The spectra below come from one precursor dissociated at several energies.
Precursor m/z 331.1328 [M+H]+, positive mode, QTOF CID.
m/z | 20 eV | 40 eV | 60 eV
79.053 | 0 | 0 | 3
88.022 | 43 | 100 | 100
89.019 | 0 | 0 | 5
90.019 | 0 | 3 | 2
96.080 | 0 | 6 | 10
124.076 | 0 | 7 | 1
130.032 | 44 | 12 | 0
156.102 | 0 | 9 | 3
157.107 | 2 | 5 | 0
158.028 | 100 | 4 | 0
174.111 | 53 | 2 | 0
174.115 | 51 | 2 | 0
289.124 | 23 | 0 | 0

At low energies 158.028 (C6H8NO2S+) dominates the spectrum; 88.022 (C3H6NS+) does so at high energies.
Question: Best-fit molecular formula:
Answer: C14H22N2O5S
Question: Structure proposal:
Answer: COCC1(C(=O)O)CCN(C(=O)C2CSCN2C(C)=O)CC1
